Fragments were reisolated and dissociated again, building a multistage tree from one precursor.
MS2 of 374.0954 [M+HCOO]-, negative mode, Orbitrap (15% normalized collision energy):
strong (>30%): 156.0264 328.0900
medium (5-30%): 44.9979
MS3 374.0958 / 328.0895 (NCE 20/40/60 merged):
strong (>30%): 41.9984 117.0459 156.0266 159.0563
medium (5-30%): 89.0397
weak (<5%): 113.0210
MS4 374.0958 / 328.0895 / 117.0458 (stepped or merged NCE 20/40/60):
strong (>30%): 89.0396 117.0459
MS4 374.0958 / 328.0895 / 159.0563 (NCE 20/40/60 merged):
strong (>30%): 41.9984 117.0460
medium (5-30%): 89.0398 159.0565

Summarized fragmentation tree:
C18H14F2N3O4-, minus CH2O2 gives C17H12F2N3O2-, minus C10H7F2NO2 gives C7H5N2-
C18H14F2N3O4-, minus CH2O2 gives C17H12F2N3O2-, minus C8H5F2NO gives C9H7N2O-
1. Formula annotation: C17H13F2N3O2
2. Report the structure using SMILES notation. O=C(NCCc1nnc(-c2ccccc2)o1)c1ccc(F)c(F)c1
